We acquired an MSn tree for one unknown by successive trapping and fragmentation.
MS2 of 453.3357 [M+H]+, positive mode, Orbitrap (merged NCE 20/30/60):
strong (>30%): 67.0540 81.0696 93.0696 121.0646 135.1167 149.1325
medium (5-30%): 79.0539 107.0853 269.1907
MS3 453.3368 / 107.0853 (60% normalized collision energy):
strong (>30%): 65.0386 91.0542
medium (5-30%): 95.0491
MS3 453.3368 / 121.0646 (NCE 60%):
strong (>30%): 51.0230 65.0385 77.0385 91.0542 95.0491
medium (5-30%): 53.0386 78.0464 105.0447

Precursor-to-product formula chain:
C30H45O3+, minus C22H34O3 gives C8H11+
C30H45O3+, minus C22H36O2 gives C8H9O+
Q: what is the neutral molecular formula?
C30H44O3
What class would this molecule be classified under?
Steroid esters
SMILES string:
C1CC2C3CCC4=CC(=O)C=CC4(C)C3CCC2(C)C1OC(=O)CCCCCCCCC=C
State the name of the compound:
Boldenone undecylenate
